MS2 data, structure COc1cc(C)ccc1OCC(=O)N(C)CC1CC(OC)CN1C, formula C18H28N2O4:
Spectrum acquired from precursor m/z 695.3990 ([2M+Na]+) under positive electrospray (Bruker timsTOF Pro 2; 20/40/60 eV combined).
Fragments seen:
       m/e     I(rel) annotation
================================
  359.1948       1000 C18H28N2NaO4+
  221.1270        139 C10H18N2NaO2+
  199.1452        107
  181.1316         33 C8H18N2NaO+
